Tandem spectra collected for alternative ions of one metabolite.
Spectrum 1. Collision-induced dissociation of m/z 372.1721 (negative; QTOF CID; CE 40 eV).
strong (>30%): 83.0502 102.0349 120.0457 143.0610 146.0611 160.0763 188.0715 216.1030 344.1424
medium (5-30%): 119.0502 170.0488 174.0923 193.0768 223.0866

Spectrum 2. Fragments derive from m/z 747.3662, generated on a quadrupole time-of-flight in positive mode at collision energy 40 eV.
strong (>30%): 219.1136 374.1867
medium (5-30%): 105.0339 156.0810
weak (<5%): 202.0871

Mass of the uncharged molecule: 373.1794 from 372.1721 as [M-H]-, 373.1795 from 747.3662 as [2M+H]+.
formula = C23H23N3O2
fragments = from the [2M+H]+ precursor, 374.1867 C23H24N3O2+; 219.1136 C12H15N2O2+; 202.0871 C12H12NO2+; 156.0810 C11H10N+; 105.0339 C7H5O+
smiles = c1(C(=O)N2CCC(C(=O)NC3(c4ccc(C#N)cc4)CCC3)C2)ccccc1
